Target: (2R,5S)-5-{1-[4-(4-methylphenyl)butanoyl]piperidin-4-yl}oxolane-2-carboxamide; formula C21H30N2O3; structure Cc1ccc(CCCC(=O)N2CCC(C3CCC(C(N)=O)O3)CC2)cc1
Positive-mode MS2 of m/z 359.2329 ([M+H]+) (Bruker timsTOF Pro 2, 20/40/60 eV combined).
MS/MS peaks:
- abundant (> 30 %): 105.070 [C8H9+],154.123 [C9H16NO+],199.145 [C10H19N2O2+],359.234 [C21H31N2O3+]
- less abundant (5–30 %): 109.102 [C8H13+],110.098 [C7H12N+],128.063 [C10H8+],143.086 [C11H11+],152.108 [C9H14NO+],161.097 [C11H13O+],182.118 [C10H16NO2+]
- low abundance (≤ 5 %): 77.039 [C6H5+],79.055 [C6H7+],91.055 [C7H7+],107.086 [C8H11+],119.086 [C9H11+]
Ion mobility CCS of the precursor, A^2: 184.3
